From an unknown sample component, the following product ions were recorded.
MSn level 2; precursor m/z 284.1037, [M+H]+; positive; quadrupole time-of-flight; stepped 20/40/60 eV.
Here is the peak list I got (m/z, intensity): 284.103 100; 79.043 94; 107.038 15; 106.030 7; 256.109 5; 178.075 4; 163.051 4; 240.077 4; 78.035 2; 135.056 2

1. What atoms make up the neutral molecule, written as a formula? C15H13N3O3
2. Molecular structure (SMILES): COc1ccc(-c2noc(-c3ccncc3)n2)cc1OC
